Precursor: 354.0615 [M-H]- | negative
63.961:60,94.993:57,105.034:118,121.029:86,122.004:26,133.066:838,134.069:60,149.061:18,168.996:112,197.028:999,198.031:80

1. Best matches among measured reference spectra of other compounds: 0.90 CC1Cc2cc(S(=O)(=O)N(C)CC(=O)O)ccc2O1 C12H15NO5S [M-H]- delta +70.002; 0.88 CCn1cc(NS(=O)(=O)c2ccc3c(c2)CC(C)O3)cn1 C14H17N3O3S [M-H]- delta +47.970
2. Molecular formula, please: C16H15F2NO4S
3. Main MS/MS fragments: 197.028 C9H9O3S-, 168.996 C7H5O3S-, 133.066 C9H9O-, 105.034 C7H5O-, 63.961 O2S-
4. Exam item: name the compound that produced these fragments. N-(3,5-difluoro-4-methoxyphenyl)-3,4-dihydro-2H-1-benzopyran-6-sulfonamide
5. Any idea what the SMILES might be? COc1c(F)cc(NS(=O)(=O)c2ccc3c(c2)CCCO3)cc1F
6. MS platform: Bruker timsTOF Pro 2
7. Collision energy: 60 eV
8. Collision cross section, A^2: 191.2
